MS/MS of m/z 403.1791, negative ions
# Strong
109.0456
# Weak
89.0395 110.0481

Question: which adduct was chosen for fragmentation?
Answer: [M+HCOO]-
Question: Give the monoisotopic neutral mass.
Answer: 358.1805
Question: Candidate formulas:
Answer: C20H27N2O2P (-0.3 ppm), C19H23FN4O2 (+1.1 ppm), C11H22N10O4 (-4.6 ppm), C14H26N6O3S (+6.1 ppm), C14H21F3N8 (-9.0 ppm); 60 CHNOPSFCl formulas within 10 ppm
Question: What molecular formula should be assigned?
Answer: C19H23FN4O2
Question: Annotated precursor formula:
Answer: C20H24FN4O4-
Question: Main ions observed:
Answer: 109.0456 C7H6F-; 89.0395 C7H5-
Question: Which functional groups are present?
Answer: amide, lactam, benzene ring, imidazole, aryl fluoride
Question: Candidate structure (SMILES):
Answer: CN1C(=O)CCC(CNC(=O)Cc2cccc(F)c2)C1c1nccn1C
Question: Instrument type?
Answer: Bruker timsTOF Pro 2
Question: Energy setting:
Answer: 60 eV
Question: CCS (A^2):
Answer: 192.7
